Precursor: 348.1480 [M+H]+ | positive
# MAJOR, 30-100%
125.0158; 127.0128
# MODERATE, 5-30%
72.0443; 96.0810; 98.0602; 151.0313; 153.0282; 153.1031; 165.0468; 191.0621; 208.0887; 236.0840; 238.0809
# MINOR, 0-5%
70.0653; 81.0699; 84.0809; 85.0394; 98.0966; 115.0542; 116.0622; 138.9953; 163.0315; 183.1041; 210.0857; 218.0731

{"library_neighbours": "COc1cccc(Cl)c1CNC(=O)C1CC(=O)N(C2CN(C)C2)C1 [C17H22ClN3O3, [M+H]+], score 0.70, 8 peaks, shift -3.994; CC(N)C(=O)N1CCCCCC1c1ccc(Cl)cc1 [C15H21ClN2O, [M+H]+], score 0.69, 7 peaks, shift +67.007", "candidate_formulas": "C18H22ClN3O2 (+1.9 ppm), C16H27ClNO3P (-2.8 ppm), C17H27Cl2NO2 (-3.3 ppm), C15H23ClF5N (-9.2 ppm), C8H26ClN9S2 (-9.8 ppm); 66 CHNOPSFCl formulas within 10 ppm", "formula": "C18H22ClN3O2", "fragments": "151.0313 C9H8Cl+; 125.0158 C7H6Cl+; 72.0443 C3H6NO+", "diagnostic_ions": "125.0158 = chlorobenzyl", "smiles": "Cc1noc(C)c1NC(=O)N1CCCCCC1c1ccc(Cl)cc1", "instrument": "Bruker timsTOF Pro 2", "collision_energy": "40 eV", "ccs": "180.9"}
